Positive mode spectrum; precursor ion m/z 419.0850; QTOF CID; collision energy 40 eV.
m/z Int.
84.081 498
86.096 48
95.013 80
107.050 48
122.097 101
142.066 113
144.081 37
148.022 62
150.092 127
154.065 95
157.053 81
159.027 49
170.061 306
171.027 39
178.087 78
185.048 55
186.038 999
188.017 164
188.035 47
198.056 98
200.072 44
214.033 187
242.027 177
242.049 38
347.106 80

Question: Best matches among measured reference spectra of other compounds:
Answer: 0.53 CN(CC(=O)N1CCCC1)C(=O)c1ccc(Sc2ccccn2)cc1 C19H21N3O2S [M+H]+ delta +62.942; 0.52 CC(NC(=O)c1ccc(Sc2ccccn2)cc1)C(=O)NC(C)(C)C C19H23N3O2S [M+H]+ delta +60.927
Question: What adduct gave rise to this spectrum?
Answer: [M+H]+
Question: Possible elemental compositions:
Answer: C12H23ClF3O8P (+1.5 ppm), C18H18N4O4S2 (+1.9 ppm), C16H28Cl2O4S2 (-6.9 ppm), C8H19ClF4N8OS2 (+7.0 ppm); 282 CHNOPSFCl formulas within 10 ppm
Question: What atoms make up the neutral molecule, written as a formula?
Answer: C18H18N4O4S2
Question: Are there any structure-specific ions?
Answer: 84.081 = tetrahydropyridinium (piperidine type)
Question: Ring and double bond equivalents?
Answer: 12
Question: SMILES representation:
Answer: c1(-c2ccc(NC(=O)c3ccc(S(=O)(=O)N4CCCCC4)o3)cc2)csnn1
